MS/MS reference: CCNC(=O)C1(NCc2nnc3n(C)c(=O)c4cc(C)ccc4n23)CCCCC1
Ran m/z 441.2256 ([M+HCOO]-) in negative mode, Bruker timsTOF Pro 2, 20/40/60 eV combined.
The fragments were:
dominant (>30%) | 395.2191, 213.0783, 181.1348
intermediate (5-30%) | 441.2263, 154.1236
minor (<5%) | 188.0832, 170.0724, 152.1077
